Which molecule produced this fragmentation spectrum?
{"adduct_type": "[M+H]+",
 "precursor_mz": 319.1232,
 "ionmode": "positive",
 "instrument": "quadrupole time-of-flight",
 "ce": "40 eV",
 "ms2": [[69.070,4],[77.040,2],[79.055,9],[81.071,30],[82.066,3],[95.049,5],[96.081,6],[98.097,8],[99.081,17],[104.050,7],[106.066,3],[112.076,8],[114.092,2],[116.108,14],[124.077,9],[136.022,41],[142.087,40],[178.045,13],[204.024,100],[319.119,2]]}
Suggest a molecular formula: C15H18N4O2S
What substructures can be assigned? alcohol, urea, benzene ring, piperidine
Connectivity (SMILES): O=C(Nc1nc(-c2ccccc2)ns1)N1CCC(CO)CC1
Which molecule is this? 4-(hydroxymethyl)-N-(3-phenyl-1,2,4-thiadiazol-5-yl)piperidine-1-carboxamide
